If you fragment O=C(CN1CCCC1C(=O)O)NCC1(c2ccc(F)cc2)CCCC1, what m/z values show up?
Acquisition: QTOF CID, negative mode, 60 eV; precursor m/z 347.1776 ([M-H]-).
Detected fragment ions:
108.0447 56 C6H6NO-
108.0467 38
109.0456 73 C7H6F-
112.0395 36 C5H6NO2-
114.0564 999 C5H8NO2-
126.0564 674 C6H8NO2-
218.1042 27 C12H14N2O2-
218.1071 67
232.1133 32
CCS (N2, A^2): 183.1
